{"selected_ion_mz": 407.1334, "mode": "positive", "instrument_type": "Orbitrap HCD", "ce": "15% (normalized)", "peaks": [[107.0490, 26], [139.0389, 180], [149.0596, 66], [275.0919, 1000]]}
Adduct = [M+H]+
Formula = C20H22O9
Class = Phenylpropanoids and polyketides > Flavonoids > Flavonoid glycosides
Smiles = C(O)C1OC(Oc2cc(O)c3c(c2)OC(c2ccc(O)cc2)C(O)C3)C(O)C1O
